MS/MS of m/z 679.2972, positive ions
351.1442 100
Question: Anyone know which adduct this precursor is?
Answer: [2M+Na]+
Question: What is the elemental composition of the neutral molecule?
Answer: C17H20N4O3
Question: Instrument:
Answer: Bruker timsTOF Pro 2
Question: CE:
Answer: 40 eV
Question: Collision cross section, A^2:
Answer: 244.1
